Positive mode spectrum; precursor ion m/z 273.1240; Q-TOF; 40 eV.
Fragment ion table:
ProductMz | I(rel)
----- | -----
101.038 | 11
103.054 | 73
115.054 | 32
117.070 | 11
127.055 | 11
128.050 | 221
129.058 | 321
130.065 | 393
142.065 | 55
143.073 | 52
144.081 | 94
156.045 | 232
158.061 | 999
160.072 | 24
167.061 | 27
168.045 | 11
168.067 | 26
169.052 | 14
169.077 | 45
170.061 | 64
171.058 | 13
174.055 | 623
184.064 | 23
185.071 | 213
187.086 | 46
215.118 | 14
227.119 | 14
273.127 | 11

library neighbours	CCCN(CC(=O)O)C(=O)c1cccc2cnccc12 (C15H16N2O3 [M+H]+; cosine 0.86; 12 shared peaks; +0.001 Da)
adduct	[M+H]+
candidate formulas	C15H16N2O3 (+2.3 ppm), C12H20ClF3O (+4.6 ppm), C7H20N4O5S (+4.7 ppm), C10H22F2N2S2 (-9.3 ppm); 27 CHNOPSFCl formulas within 10 ppm
formula	C15H16N2O3
precursor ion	C15H17N2O3+
fragments	187.086 C11H11N2O+; 185.071 C11H9N2O+; 170.061 C11H8NO+; 158.061 C10H8NO+; 156.045 C10H6NO+; 130.065 C9H8N+; 129.058 C9H7N+; 128.050 C9H6N+
rdbe	9
smiles	CCCN(CC(=O)O)C(=O)c1cccc2ccncc12
